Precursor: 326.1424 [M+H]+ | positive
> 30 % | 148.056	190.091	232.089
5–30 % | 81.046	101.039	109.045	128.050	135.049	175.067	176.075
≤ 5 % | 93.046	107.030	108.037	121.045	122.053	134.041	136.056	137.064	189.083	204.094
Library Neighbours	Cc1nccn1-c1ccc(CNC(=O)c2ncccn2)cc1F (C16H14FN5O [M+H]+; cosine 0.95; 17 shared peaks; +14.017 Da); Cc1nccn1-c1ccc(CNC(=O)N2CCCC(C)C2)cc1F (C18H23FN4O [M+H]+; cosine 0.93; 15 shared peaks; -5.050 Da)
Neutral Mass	325.1339
Formula	C17H16FN5O
Fragments	232.089 C12H11FN3O+, 190.091 C11H11FN2+, 175.067 C10H8FN2+, 135.049 C8H6FN+, 109.045 C7H6F+
Diagnostic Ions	109.045 = fluorobenzyl
Smiles	Cc1cnc(C(=O)NCc2ccc(-n3ccnc3C)c(F)c2)cn1
Name	N-{[3-fluoro-4-(2-methyl-1H-imidazol-1-yl)phenyl]methyl}-5-methylpyrazine-2-carboxamide
Instrument	Bruker timsTOF Pro 2
Collision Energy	60 eV
